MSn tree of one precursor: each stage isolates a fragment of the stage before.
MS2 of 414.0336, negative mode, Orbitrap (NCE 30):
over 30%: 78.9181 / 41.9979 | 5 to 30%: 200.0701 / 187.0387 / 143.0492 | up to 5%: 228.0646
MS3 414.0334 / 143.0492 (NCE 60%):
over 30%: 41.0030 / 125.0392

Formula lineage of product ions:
C20H17BrNO4-, minus C10H10BrNO3 gives C10H7O-
ADDUCT	[M-H]-
FORMULA	C20H18BrNO4
SMILES	COc1ccc(Br)c(C(=O)NCC(O)c2ccc(-c3ccco3)cc2)c1
